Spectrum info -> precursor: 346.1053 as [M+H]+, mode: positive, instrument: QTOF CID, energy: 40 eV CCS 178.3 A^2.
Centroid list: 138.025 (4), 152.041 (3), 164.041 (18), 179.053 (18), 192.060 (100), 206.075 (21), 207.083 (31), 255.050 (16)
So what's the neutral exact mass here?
345.0970
Which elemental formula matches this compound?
C17H19N3OS2
Note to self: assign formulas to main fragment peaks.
206.075 C10H12N3S+; 192.060 C9H10N3S+; 164.041 C8H8N2S+
Degrees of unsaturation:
10
Structure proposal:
Cc1nc(NCCS(=O)Cc2ccccc2)c2c(C)csc2n1
